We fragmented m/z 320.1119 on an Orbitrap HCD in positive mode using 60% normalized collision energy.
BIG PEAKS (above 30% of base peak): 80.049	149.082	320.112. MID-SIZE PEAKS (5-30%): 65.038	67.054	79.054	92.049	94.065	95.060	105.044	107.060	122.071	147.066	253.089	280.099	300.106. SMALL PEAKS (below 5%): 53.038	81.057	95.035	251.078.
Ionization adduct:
[M+H]+
What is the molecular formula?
C15H12F3N5
Which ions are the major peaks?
94.065 C6H8N+; 92.049 C6H6N+; 79.054 C6H7+
Please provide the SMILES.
FC(F)(F)c1cccc(Nc2c3c(nc4ncnn24)CCC3)c1
